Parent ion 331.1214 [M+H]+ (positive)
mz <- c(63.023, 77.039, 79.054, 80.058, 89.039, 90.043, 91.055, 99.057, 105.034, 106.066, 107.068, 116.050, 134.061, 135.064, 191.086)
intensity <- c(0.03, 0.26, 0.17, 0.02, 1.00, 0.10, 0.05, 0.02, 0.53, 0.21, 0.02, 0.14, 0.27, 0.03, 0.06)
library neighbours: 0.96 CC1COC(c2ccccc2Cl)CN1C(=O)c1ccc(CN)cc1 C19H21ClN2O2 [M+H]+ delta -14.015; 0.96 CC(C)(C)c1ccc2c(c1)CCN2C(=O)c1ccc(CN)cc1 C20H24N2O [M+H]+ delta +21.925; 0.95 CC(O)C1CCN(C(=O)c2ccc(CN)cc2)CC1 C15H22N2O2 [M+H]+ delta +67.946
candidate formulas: C18H19ClN2O2 (+1.9 ppm), C12H23FO7S (-2.2 ppm), C13H16F6N2O (-7.8 ppm), C15H19FO7 (+8.0 ppm); 65 CHNOPSFCl formulas within 10 ppm
formula: C18H19ClN2O2
fragments: 134.061 C8H8NO+, 116.050 C8H6N+, 106.066 C7H8N+, 105.034 C7H5O+, 91.055 C7H7+, 89.039 C7H5+, 79.054 C6H7+, 77.039 C6H5+
smiles: NCc1ccc(C(=O)N2CCOC(c3ccccc3Cl)C2)cc1
instrument: Bruker timsTOF Pro 2
collision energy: 60 eV
ccs: 176.2
